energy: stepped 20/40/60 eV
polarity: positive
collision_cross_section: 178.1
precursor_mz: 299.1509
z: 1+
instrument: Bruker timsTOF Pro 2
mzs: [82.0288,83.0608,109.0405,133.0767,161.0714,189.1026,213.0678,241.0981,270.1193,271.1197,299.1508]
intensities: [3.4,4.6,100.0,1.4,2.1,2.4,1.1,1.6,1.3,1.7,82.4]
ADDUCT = [M+H]+
NEUTRAL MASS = 298.1430
FORMULA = C16H18N4O2
GROUPS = amide, lactam, benzene ring, pyrazole
SMILES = c12ccc(NC(=O)c3cnn(C)c3)cc1CCC(=O)N2CC
NAME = N-(1-ethyl-2-oxo-1,2,3,4-tetrahydroquinolin-6-yl)-1-methyl-1H-pyrazole-4-carboxamide
